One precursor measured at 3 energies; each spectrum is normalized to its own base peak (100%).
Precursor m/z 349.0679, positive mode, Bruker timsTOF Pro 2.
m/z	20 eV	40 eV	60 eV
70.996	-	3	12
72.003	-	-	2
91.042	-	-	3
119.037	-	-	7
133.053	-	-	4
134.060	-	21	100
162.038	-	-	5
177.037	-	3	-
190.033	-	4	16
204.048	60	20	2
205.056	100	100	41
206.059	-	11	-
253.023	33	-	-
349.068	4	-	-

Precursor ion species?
[M+H]+
What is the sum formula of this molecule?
C16H16N2O3S2
Output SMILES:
COc1ccc(-c2nc(CS(=O)Cc3cc(C)no3)cs2)cc1
Putative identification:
5-({[2-(4-methoxyphenyl)-1,3-thiazol-4-yl]methanesulfinyl}methyl)-3-methyl-1,2-oxazole
